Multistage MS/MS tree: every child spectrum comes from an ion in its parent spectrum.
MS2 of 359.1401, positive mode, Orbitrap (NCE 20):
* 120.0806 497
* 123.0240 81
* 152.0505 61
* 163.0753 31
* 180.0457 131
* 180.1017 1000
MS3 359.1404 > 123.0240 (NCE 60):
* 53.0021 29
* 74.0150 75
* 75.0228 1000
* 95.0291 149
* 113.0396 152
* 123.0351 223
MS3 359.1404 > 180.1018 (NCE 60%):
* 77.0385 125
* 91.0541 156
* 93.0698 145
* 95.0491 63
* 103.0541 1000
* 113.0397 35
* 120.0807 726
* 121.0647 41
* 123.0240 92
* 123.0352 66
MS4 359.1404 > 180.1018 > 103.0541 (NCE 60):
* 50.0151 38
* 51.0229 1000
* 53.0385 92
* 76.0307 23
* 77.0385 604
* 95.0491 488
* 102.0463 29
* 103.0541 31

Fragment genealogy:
C19H20FN2O4+ -(C12H16N2O3)-> C7H4FO+
C19H20FN2O4+ -(C9H6FNO2)-> C10H14NO2+ -(C2H7NO2)-> C8H7+
1. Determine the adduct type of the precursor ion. [M+H]+
2. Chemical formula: C19H19FN2O4
3. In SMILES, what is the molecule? COC(=O)C(Cc1ccccc1)NC(=O)CNC(=O)c1ccc(F)cc1
